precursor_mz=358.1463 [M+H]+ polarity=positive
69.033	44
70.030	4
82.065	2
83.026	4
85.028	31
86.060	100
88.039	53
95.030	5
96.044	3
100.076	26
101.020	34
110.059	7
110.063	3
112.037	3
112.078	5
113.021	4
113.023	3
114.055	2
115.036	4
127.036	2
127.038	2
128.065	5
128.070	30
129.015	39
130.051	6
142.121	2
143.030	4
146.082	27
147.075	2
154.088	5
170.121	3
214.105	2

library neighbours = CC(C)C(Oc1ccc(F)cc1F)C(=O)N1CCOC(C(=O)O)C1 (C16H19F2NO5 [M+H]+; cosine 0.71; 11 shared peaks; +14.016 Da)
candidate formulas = C17H21F2NO5 (+0.7 ppm), C15H26F3NOS2 (-4.9 ppm), C20H21ClFN3 (-5.0 ppm), C17H22ClF2N3O (-8.2 ppm), C10H22Cl2FN9 (+8.7 ppm); 70 CHNOPSFCl formulas within 10 ppm
formula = C17H21F2NO5
rdbe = 7
smiles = CC(C)C(Oc1ccc(F)cc1F)C(=O)N1CCOC(CC(=O)O)C1
instrument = Bruker timsTOF Pro 2
collision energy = 60 eV
ccs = 175.2
